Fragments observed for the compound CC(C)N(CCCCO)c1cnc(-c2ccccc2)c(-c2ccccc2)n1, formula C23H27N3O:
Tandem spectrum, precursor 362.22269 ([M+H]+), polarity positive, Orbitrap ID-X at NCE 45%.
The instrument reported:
above 30% of base peak at m/z 221.10658, 233.10681, 248.11791, 260.11838, 302.16519, 320.17554, 362.22174.
5-30% at m/z 55.05386.
